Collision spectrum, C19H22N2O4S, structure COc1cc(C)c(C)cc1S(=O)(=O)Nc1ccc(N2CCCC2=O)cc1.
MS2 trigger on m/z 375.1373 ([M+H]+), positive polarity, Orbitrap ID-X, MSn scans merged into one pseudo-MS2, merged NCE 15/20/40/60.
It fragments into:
51.0228:3[C4H3+] 65.0384:17 66.0463:3 69.0333:3[C4H5O+] 77.0384:4[C6H5+] 92.0493:4[C6H6N+] 93.0572:25[C6H7N+] 94.0650:24[C6H8N+] 95.0490:3 121.0758:100[C7H9N2+] 175.0865:5[C10H11N2O+] 176.0944:81[C10H12N2O+] 375.1350:5
